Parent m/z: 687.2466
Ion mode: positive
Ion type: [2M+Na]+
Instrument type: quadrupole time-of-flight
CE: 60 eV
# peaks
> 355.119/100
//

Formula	C16H17FN4O3
Precursor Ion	C32H34F2N8NaO6+
